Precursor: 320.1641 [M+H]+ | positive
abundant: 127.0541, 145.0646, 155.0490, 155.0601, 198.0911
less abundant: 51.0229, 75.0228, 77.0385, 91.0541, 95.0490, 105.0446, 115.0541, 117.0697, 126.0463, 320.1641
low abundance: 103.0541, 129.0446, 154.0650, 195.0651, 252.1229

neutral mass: 319.1572
formula: C21H21NO2
fragments: 198.0911 C13H12NO+, 155.0490 C11H7O+, 145.0646 C10H9O+, 127.0541 C10H7+, 126.0463 C10H6+, 117.0697 C9H9+, 77.0385 C6H5+, 75.0228 C6H3+
instrument: Orbitrap ID-X, MSn scans merged into one pseudo-MS2
collision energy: merged NCE 15/20/40/60
